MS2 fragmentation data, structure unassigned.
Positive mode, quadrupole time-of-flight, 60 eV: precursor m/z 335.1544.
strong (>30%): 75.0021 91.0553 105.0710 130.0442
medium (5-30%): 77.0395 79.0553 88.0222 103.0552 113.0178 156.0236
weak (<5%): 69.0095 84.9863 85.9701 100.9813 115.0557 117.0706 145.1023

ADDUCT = [M+H]+
FORMULA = C16H22N4O2S
SMILES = CCc1nnc(NC(=O)NC(c2ccccc2)C(C)(C)CO)s1
NAME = 3-(5-ethyl-1,3,4-thiadiazol-2-yl)-1-(3-hydroxy-2,2-dimethyl-1-phenylpropyl)urea
